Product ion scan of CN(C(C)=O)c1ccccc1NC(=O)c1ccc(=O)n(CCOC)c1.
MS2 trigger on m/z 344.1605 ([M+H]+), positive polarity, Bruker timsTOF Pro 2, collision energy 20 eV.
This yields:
#M/Z	norm. int. [%]	Ion
122.0249	5	C6H4NO2+
122.0838	4	C7H10N2+
147.0906	3
163.0585	3
180.0664	100	C9H10NO3+
181.0623	4	C8H9N2O3+
181.0743	6
199.1353	6
206.0738	3	C13H8N3+
216.0748	3
284.1409	12	C16H18N3O2+
302.1319	3
302.1353	3
302.1486	9
302.1565	6
CCS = 182.7
